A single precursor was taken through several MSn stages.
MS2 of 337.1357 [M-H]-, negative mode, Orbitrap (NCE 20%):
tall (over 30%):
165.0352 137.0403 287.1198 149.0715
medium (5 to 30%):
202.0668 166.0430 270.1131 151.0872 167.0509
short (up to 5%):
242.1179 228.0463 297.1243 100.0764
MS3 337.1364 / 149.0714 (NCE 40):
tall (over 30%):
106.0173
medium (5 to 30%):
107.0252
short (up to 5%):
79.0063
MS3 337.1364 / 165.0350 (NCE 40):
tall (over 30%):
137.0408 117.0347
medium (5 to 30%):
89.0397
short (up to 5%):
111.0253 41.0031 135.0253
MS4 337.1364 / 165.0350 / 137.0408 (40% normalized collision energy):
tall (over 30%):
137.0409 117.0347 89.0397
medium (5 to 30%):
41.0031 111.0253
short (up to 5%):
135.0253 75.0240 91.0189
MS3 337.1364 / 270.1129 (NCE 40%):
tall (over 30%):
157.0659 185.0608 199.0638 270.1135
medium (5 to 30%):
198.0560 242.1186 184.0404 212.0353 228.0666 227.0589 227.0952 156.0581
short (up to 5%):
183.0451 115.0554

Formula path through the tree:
C17H19F2N2O3-, minus C9H10F2O2 gives C8H9N2O-
FORMULA	C17H20F2N2O3
SMILES	c1(F)cccc(F)c1C1(NC(=O)C2CCC(=O)N2C(C)C)COC1
